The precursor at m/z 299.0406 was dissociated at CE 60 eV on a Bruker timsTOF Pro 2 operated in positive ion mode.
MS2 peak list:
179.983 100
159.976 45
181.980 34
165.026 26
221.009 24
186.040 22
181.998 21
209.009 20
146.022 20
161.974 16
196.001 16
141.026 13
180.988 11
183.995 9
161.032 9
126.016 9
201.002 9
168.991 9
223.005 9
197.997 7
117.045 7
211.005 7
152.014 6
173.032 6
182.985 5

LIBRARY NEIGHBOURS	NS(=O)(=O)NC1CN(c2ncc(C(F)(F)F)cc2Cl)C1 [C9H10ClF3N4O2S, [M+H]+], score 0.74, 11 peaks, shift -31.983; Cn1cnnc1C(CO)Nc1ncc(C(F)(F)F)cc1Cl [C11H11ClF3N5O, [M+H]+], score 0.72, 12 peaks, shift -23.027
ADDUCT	[M+H]+
CANDIDATE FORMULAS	C10H10ClF3N2O3 (+0.4 ppm), C11H14ClF2O3P (-1.3 ppm), C7H12Cl2N6O3 (-4.9 ppm), C17H6N4S (+6.7 ppm); 65 CHNOPSFCl formulas within 10 ppm
FORMULA	C10H10ClF3N2O3
RDBE	5
SMILES	COC(=O)C(O)CNc1ncc(C(F)(F)F)cc1Cl
